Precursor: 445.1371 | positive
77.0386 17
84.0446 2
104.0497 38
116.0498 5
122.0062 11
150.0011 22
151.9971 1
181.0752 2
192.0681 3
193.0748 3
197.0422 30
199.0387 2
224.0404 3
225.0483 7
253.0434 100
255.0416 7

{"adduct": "[M+H]+", "candidate_formulas": "C21H22ClFN6S (-0.2 ppm), C21H24N4O3S2 (+1.9 ppm), C19H34Cl2O3S2 (-6.3 ppm), C18H25F5N2OS2 (-6.8 ppm), C17H25F4N2O3PS (+8.7 ppm); 292 CHNOPSFCl formulas within 10 ppm", "formula": "C21H24N4O3S2", "rdbe": "12", "smiles": "N1(S(C)(=O)=O)CCC(CNC(=O)c2cn(-c3ccccc3)nc2-c2cccs2)CC1", "instrument": "Bruker timsTOF Pro 2", "collision_energy": "60 eV", "ccs": "204.6"}
